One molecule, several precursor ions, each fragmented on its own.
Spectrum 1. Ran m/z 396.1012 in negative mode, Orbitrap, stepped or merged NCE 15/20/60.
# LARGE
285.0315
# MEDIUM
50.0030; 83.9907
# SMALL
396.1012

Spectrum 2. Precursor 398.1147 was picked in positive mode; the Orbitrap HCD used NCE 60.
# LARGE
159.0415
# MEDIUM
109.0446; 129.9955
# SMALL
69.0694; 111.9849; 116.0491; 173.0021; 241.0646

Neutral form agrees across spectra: 397.1085 from 396.1012 as [M-H]-, 397.1074 from 398.1147 as [M+H]+.
{"formula": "C18H18F3N3O2S", "fragments": "from the [M+H]+ precursor, 159.0415 C8H6F3+; 111.9849 C4H2NOS+; 109.0446 C7H6F+; 69.0694 C5H9+", "smiles": "O=C(NCc1cccc(C(F)(F)F)c1)c1csc(C(=O)NC2CCCC2)n1", "name": "N2-CYCLOPENTYL-N4-{[3-(TRIFLUOROMETHYL)PHENYL]METHYL}-1,3-THIAZOLE-2,4-DICARBOXAMIDE"}
